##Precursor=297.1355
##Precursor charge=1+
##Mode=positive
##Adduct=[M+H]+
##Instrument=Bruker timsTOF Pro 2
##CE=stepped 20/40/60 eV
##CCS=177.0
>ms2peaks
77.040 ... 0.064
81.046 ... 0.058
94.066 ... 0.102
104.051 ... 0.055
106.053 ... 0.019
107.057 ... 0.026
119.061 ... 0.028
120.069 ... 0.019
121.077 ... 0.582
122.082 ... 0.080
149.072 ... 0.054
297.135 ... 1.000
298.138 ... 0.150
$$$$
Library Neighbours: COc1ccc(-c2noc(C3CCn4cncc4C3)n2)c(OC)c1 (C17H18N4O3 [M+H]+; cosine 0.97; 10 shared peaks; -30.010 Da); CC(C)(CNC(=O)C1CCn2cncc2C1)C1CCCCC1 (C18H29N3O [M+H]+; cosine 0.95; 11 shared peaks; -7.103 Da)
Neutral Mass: 296.1273
Formula: C16H16N4O2
Diagnostic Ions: 77.040 = phenyl
Groups: methoxy, benzene ring, imidazole
Smiles: COc1cccc(-c2noc(C3CCn4cncc4C3)n2)c1
